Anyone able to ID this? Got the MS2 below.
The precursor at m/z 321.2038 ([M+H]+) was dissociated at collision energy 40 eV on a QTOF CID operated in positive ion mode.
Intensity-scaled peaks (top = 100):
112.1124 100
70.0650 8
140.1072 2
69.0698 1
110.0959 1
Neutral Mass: 320.1961
Fragments: 112.1124 C7H14N+, 70.0650 C4H8N+
Formula: C15H24N6O2
Rdbe: 7
Smiles: Cc1nnc2n1CC(C(N)=O)N(C(=O)CN1CCC(C)CC1)C2
Name: 3-methyl-7-[2-(4-methylpiperidin-1-yl)acetyl]-5H,6H,7H,8H-[1,2,4]triazolo[4,3-a]pyrazine-6-carboxamide
